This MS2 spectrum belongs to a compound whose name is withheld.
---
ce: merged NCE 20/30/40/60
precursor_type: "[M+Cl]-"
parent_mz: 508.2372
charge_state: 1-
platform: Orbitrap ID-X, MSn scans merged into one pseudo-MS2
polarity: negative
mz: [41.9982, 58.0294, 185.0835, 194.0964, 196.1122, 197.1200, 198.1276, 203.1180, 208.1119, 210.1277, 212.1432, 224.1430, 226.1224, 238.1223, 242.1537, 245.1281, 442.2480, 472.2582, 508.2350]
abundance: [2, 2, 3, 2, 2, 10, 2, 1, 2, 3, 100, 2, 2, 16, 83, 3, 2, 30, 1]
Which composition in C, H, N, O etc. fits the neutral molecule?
C29H35N3O3
Putative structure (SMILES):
CCc1cccc2c3c([nH]c12)C(CC)(CC(=O)NCC1CC(=O)N(Cc2ccccc2)C1)OCC3
